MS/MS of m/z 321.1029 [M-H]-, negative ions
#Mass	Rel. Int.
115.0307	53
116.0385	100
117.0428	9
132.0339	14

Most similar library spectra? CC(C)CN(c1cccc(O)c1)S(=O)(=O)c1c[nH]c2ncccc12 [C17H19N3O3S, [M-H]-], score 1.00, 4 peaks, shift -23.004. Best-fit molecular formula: C14H18N4O3S. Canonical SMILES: CN1CCN(S(=O)(=O)c2c[nH]c3ncccc23)C(C)(C)C1=O. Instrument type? Bruker timsTOF Pro 2. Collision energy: 60 eV. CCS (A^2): 170.7.
